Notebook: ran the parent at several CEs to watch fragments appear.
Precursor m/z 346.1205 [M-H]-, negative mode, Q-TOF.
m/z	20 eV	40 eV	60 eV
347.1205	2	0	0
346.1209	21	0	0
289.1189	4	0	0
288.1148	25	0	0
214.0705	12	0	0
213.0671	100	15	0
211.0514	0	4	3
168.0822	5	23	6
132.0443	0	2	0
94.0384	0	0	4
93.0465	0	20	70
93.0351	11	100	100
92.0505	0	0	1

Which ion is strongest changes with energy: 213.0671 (C12H9N2O2-) at the low end, 93.0351 (C6H5O-) at the high end.
Annotate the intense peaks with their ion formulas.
213.0671 C12H9N2O2-, 93.0465 C5H5N2-, 93.0351 C6H5O-
MolecularFormula:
C20H17N3O3
Inferred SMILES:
O=C(COc1ccc(C(=O)Nc2ccccn2)cc1)Nc1ccccc1
